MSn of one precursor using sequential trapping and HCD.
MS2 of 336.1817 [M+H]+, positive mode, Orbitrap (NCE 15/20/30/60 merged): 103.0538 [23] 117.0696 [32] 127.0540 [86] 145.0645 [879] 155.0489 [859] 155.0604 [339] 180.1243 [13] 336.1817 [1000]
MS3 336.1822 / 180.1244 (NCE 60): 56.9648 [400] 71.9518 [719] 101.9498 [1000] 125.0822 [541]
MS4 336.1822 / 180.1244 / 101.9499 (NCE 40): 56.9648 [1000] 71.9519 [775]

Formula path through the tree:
C19H22N5O+, minus C11H8O gives C8H14N5+
What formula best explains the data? C19H21N5O. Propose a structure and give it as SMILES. Cc1nnc(N2CCN(C(=O)c3cccc4ccccc34)CC2)n1C.
